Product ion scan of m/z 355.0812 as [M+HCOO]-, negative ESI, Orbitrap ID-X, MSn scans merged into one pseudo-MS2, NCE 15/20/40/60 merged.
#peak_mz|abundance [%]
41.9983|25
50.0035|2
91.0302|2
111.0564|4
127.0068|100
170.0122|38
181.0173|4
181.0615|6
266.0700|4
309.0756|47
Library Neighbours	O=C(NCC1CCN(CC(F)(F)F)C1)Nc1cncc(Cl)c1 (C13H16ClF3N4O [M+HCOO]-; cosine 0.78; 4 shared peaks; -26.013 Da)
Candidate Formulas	C13H15ClN4O3 (-0.9 ppm), C8H15ClF4N4O2 (+3.3 ppm), C18H14O5 (-3.6 ppm); 34 CHNOPSFCl formulas within 5 ppm
Formula	C13H15ClN4O3
Precursor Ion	C14H16ClN4O5-
Diagnostic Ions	41.9983 = cyanate
Groups	imide; urea; pyridine; aryl chloride
Smiles	CC(C)N1C(=O)CC(NC(=O)Nc2cncc(Cl)c2)C1=O
